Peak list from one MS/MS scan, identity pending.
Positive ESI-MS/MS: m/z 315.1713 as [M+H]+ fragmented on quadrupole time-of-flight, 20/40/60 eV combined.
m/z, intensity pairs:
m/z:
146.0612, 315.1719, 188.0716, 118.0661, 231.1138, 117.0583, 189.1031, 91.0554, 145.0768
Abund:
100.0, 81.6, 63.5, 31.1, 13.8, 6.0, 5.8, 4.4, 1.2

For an [M+H]+ ion, the uncharged species has mass 315.1713 - 1.0073 = 314.1640 Da.
10 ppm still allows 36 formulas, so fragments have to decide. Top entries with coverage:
C11H22N8OS +0.9 ppm, 100%
C18H22N2O3 +3.1 ppm, 100%
C8H20F2N8O3 +4.4 ppm, 84%
Result: C18H22N2O3 (+3.1 ppm, RDBE 9). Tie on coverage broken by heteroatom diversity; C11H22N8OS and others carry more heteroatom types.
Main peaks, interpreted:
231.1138 C13H15N2O2+, loss of C5H8O
188.0716 C11H10NO2+, loss of C7H13NO
146.0612 C9H8NO+, loss of C9H15NO2
118.0661 C8H8N+, loss of C10H15NO3
117.0583 C8H7N+, loss of C10H16NO3
Substructure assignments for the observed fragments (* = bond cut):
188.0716 *C(=O)c1ccc2c(c1)CCN2C(C)=O
118.0661 *c1ccc2c(c1)CCN2*
117.0583 *c1ccc2c(c1)CCN2*
Record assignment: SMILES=CC(=O)N1CCc2cc(C(=O)N3CCOCC3C3CC3)ccc21; formula=C18H22N2O3
